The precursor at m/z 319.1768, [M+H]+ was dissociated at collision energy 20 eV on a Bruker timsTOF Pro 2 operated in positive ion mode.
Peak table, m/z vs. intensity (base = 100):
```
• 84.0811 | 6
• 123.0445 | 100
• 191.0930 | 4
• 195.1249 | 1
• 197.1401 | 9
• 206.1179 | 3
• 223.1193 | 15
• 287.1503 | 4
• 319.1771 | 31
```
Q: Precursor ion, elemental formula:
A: C16H23N4O3+
Q: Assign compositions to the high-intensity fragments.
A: 223.1193 C10H15N4O2+, 197.1401 C9H17N4O+, 123.0445 C7H7O2+
Q: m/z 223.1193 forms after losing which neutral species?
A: C6H8O
Q: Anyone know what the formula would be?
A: C16H22N4O3
Q: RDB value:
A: 8
Q: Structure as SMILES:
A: COCc1n[nH]c(C2CCCCN2C(=O)c2c(C)coc2C)n1
Q: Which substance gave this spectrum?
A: 1-(2,4-dimethylfuran-3-carbonyl)-2-[3-(methoxymethyl)-1H-1,2,4-triazol-5-yl]piperidine
